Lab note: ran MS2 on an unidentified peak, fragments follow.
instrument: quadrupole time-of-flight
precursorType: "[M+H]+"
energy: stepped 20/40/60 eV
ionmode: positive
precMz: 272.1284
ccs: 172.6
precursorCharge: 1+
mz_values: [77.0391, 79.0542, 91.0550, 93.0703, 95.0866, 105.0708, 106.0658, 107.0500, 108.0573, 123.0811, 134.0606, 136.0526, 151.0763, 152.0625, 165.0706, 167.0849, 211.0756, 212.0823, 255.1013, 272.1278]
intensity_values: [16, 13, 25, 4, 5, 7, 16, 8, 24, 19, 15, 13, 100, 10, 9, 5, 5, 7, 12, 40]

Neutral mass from [M+H]+: 272.1284 - 1.0073 = 271.1211 Da.
Considering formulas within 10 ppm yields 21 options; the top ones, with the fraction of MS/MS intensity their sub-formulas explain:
C16H17NO3 +1.0 ppm, 100%
C10H18N5O2P +4.8 ppm, 98%
C9H14FN7O2 +6.7 ppm, 100%
Tied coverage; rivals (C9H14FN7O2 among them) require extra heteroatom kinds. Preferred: C16H17NO3, +1.0 ppm, RDBE 9.
Interpretation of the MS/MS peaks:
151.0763 C9H11O2+, loss of C7H7NO
134.0606 C8H8NO+, loss of C8H10O2
123.0811 C8H11O+, loss of C8H7NO2
108.0573 C7H8O+, loss of C9H10NO2
106.0658 C7H8N+, loss of C9H10O3
91.0550 C7H7+, loss of C9H11NO3; benzyl/tropylium
77.0391 C6H5+, loss of C10H13NO3; phenyl
Observed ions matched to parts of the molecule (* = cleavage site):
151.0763 *COc1ccc(C)cc1OC
134.0606 *Cc1ccc(C(N)=O)cc1
123.0811 *c1ccc(C)cc1OC
77.0391 *c1ccc(*)cc1
Formula C16H17NO3 - structure COc1cc(C)ccc1OCc1ccc(C(N)=O)cc1.
